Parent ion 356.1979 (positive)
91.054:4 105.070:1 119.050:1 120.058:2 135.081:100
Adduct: [M+H]+
Candidate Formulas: C12H27ClFN7O2 (+2.1 ppm), C20H25N3O3 (+2.9 ppm), C11H30N7O2PS (-3.7 ppm), C15H26ClN7O (+5.3 ppm), C20H28ClF2N (+7.9 ppm); 43 CHNOPSFCl formulas within 10 ppm
Formula: C20H25N3O3
Fragments: 135.081 C9H11O+, 91.054 C7H7+
Diagnostic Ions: 91.054 = benzyl/tropylium
Smiles: COc1ccc(CN(C)CC(=O)Nc2ccc(NC(C)=O)cc2)cc1C
Instrument: Bruker timsTOF Pro 2
Collision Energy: 40 eV
Ccs: 192.6
